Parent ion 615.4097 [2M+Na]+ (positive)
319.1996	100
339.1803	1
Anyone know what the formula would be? C16H28N2O3. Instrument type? Bruker timsTOF Pro 2. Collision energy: 40 eV. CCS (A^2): 245.8.
